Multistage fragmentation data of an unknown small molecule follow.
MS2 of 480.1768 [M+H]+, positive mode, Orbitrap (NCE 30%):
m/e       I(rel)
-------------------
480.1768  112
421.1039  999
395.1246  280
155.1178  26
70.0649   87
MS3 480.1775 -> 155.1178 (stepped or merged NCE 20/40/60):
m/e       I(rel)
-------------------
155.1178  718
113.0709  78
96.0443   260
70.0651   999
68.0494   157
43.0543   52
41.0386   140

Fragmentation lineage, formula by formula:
C23H26ClF3N5O+ -(C15H11ClF3N3)-> C8H15N2O+
Identify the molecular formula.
C23H25ClF3N5O
Annotated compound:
NVS-PAK1-1
2D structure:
CC(C)NC(=O)N1CCC(N=C2Nc3cc(F)ccc3N(CC(F)F)c3ccc(Cl)cc32)C1
